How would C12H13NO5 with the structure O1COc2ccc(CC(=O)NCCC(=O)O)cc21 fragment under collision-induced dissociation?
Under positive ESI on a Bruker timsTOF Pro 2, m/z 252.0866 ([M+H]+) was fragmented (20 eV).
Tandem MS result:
72.045 8 C3H6NO+
90.055 38 C3H8NO2+
135.045 100 C8H7O2+
164.071 46 C9H10NO2+
192.066 22 C10H10NO3+
234.076 37 C12H12NO4+
252.085 4 C12H14NO5+
